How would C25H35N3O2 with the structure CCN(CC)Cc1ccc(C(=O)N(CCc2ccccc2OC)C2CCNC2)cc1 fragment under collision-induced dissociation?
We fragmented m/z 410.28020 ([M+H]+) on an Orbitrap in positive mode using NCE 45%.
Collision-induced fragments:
big peaks, over 30%: [105.03320 [C7H5O+], 135.08023 [C9H11O+], 190.12271 [C12H16NO+]]
mid-size peaks, 5 to 30%: [91.05392 [C7H7+], 118.06490 [C8H8N+], 119.04899 [C8H7O+], 146.09630 [C10H12N+]]
small peaks, up to 5%: [85.08830 [C5H11N+], 105.06961 [C8H9+], 117.06954 [C9H9+], 129.06963 [C10H9+], 162.09131 [C10H12NO+], 162.12755 [C11H16N+], 172.11211 [C12H14N+], 219.14931 [C13H19N2O+]]
